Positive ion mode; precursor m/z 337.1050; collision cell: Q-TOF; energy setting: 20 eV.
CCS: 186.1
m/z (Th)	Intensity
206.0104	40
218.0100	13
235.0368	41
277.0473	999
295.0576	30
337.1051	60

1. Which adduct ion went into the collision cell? [M+H]+
2. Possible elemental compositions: C10H18Cl2N8O (-1.0 ppm), C15H16F4O4 (-2.2 ppm), C16H20N2O2S2 (+3.3 ppm), C8H22ClN4O6P (+3.5 ppm); 93 CHNOPSFCl formulas within 10 ppm
3. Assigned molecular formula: C16H20N2O2S2
4. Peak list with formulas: 295.0576 C13H15N2O2S2+, 277.0473 C13H13N2OS2+, 235.0368 C11H11N2S2+, 206.0104 C10H8NS2+
5. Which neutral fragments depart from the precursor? C3H6 (propene) to 295.0576
6. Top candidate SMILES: CC(=O)N1CCc2sc(-c3csc(COC(C)C)n3)cc2C1
7. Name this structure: 1-(2-{2-[(propan-2-yloxy)methyl]-1,3-thiazol-4-yl}-4H,5H,6H,7H-thieno[3,2-c]pyridin-5-yl)ethan-1-one
